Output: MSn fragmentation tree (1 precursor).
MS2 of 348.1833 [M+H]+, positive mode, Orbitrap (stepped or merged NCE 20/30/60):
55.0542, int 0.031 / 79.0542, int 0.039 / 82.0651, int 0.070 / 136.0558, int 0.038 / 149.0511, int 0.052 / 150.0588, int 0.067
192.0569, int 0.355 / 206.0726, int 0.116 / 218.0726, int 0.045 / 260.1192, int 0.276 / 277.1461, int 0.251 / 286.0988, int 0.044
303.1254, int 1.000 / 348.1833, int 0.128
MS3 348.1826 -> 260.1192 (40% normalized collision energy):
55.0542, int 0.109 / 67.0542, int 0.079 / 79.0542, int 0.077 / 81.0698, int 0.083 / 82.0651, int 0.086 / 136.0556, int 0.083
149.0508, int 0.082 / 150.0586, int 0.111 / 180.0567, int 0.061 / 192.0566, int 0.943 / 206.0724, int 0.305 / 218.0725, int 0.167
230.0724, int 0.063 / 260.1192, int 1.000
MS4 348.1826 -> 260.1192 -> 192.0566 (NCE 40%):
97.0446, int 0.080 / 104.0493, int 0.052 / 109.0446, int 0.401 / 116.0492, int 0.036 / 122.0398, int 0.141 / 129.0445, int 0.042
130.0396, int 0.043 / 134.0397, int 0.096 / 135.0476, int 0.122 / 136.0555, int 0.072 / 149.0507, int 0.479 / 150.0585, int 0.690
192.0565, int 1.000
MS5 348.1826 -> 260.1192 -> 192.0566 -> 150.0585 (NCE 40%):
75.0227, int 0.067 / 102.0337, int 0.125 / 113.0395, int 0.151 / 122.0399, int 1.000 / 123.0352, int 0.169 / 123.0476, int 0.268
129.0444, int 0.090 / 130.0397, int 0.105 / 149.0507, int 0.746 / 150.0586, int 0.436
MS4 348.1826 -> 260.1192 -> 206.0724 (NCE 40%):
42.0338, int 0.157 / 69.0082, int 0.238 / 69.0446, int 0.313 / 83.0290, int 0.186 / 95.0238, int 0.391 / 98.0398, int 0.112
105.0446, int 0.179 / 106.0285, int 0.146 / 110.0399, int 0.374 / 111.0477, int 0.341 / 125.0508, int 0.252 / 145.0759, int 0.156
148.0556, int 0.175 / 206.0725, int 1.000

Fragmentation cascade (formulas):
C17H23FN5O2+ -(C3H8N2O)-> C14H15FN3O+ -(C5H8)-> C9H7FN3O+ -(CNO)-> C8H7FN2+
C17H23FN5O2+ -(C3H8N2O)-> C14H15FN3O+ -(C4H6)-> C10H9FN3O+
Formula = C17H22FN5O2
Smiles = CCNC(=O)N1CCC(Cc2n[nH]c(=O)n2-c2ccccc2F)CC1
